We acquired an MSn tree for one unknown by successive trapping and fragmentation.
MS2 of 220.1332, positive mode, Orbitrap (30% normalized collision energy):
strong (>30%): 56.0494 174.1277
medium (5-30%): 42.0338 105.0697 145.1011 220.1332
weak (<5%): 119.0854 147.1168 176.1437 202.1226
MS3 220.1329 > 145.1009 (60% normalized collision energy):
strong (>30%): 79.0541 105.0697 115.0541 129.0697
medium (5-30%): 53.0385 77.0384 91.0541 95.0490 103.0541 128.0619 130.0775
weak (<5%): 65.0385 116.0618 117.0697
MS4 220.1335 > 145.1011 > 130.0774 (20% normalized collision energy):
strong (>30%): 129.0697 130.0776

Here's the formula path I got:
C13H18NO2+ -(C2H5NO2)-> C11H13+ -(CH3)-> C10H10+
{"adduct": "[M+H]+", "formula": "C13H17NO2", "smiles": "Cc1cccc(C2(C(=O)O)CCNCC2)c1"}
